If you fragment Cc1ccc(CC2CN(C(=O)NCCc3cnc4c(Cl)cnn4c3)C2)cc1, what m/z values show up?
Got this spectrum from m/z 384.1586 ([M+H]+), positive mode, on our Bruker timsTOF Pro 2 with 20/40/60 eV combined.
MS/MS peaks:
strong (>30%): 105.070 [C8H9+] 145.102 [C11H13+] 197.059 [C8H10ClN4+] 384.159 [C20H23ClN5O+]
medium (5-30%): 91.055 [C7H7+] 115.055 [C9H7+] 117.070 [C9H9+] 128.062 [C10H8+] 129.070 [C10H9+] 130.078 [C10H10+] 143.086 [C11H11+] 162.128 [C11H16N+] 180.033 [C8H7ClN3+] 223.039 [C9H8ClN4O+]
weak (<5%): 153.022
Ion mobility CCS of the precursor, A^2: 180.9
